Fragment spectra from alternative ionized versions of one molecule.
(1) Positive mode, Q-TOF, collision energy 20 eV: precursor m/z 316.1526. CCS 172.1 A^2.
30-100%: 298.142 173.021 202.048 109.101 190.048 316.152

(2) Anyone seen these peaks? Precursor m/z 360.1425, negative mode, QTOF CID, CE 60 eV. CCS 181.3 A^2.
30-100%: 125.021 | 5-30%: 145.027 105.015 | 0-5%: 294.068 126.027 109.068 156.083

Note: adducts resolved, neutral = 315.1453 from 316.1526 as [M+H]+, 315.1443 from 360.1425 as [M+HCOO]-.
formula	C16H20F3NO2
fragments	from the [M+HCOO]- precursor, 145.027 C7H4F3-; 125.021 C7H3F2-; 105.015 C7H2F-
smiles	O=C(NCC1CCCC(CO)C1)c1cccc(C(F)F)c1F
